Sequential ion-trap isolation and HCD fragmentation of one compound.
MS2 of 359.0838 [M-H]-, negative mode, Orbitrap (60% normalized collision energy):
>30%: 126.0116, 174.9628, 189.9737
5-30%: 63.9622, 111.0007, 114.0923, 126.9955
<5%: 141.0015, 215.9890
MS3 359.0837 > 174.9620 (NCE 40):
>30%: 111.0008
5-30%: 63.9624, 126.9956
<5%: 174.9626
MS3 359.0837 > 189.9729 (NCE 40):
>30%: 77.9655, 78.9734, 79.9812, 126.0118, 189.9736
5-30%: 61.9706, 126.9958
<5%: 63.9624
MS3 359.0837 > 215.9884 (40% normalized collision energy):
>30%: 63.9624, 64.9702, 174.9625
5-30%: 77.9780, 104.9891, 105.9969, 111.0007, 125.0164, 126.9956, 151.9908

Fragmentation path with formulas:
C15H20ClN2O4S- -(C9H16N2O2)-> C6H4ClO2S-
C15H20ClN2O4S- -(C9H15NO2)-> C6H5ClNO2S-
C15H20ClN2O4S- -(C7H13NO2)-> C8H7ClNO2S-
Empirical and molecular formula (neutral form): C15H21ClN2O4S
Can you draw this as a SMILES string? CC(NS(=O)(=O)c1ccc(Cl)cc1)C(=O)NCC1(O)CCCC1
